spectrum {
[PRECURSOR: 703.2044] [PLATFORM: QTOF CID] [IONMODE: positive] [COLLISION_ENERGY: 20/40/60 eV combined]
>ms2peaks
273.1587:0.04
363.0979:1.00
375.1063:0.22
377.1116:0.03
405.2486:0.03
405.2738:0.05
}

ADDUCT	[2M+Na]+
NEUTRAL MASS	340.1093
FORMULA	C15H20N2O5S
